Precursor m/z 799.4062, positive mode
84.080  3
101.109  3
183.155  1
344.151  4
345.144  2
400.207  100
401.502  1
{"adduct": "[2M+H]+", "formula": "C19H30FN3O3S", "smiles": "CC(NC(=O)NC1CCN(C(C)(C)C)CC1)c1ccc(S(C)(=O)=O)c(F)c1", "instrument": "Bruker timsTOF Pro 2", "collision_energy": "stepped 20/40/60 eV", "ccs": "267.7"}
